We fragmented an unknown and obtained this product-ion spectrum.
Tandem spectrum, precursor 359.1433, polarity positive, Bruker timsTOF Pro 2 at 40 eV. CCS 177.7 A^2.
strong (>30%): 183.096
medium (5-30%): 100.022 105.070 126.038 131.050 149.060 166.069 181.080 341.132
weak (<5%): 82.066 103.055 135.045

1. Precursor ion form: [M+H]+
2. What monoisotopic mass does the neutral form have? 358.1351
3. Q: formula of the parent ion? C19H23N2O3S+
4. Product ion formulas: 183.096 C9H15N2S+; 181.080 C9H13N2S+; 166.069 C9H12NS+; 149.060 C9H9O2+; 131.050 C9H7O+
5. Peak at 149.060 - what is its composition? C9H9O2+
6. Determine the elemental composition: C19H22N2O3S
7. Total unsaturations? 10
8. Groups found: carboxylic acid; amide; benzene ring; piperidine; thiazole
9. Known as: 4-{3-[4-(4-methyl-1,3-thiazol-2-yl)piperidin-1-yl]-3-oxopropyl}benzoic acid
10. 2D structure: c1cc(C(=O)O)ccc1CCC(=O)N1CCC(c2nc(C)cs2)CC1
